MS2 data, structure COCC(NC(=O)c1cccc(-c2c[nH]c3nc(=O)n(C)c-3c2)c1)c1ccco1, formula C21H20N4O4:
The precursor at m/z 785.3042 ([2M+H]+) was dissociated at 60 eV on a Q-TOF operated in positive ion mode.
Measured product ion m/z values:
393.156:999 125.062:356 252.077:305 95.050:230 225.091:105 97.064:87 269.107:55
CCS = 285.8
